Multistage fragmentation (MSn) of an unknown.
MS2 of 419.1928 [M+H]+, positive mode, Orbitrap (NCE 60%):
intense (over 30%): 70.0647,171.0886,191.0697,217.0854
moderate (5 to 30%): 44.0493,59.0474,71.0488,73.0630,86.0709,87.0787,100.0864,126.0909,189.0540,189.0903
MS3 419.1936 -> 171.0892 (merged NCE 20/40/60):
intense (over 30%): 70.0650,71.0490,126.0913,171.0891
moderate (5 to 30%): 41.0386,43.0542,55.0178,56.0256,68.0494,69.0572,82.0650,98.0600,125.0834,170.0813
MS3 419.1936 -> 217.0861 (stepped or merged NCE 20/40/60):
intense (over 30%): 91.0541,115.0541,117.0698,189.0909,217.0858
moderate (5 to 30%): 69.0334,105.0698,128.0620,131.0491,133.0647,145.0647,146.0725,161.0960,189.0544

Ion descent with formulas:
C20H27N4O6+ -(C12H14N3O3)-> C8H13NO3+
C20H27N4O6+ -(C7H14N4O3)-> C13H13O3+
Formula: C20H26N4O6
Name: EiM08-08824
Smiles: CCc1cc(=O)oc2cc(OC(C)C(=O)NC(CCCN=C(N)N)C(=O)O)ccc12
